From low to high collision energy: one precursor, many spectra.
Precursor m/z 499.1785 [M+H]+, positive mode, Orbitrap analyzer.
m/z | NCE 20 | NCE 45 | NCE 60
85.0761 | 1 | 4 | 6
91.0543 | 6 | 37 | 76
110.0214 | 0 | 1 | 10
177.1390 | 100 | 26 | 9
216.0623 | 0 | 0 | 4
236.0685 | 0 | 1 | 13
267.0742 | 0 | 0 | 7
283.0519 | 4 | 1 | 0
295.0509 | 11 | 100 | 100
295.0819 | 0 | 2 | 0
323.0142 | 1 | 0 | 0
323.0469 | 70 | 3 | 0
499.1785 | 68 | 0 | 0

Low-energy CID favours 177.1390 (C11H17N2+), whereas high-energy CID favours 295.0509 (C14H10F3N2S+).
1. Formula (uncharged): C26H25F3N4OS
2. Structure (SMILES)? c1cccc2c1CCc1c-2nc(SCC(=O)N2CCN(Cc3ccccc3)CC2)nc1C(F)(F)F
3. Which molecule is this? 1-(4-benzylpiperazin-1-yl)-2-[[4-(trifluoromethyl)-5,6-dihydrobenzo[h]quinazolin-2-yl]sulfanyl]ethanone
